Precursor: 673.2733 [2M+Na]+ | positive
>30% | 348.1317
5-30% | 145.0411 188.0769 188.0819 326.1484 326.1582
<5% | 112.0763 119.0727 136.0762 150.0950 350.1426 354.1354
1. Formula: C18H19N3O3
2. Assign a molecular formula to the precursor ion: C36H38N6NaO6+
3. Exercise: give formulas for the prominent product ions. 348.1317 C18H19N3NaO3+; 145.0411 C8H5N2O+; 119.0727 C8H9N+
4. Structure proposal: c1(C)cc(C2CCCN2C(=O)C(C)Oc2ccc(C#N)cc2)on1
5. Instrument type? Bruker timsTOF Pro 2
6. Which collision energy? 40 eV
7. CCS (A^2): 247.3
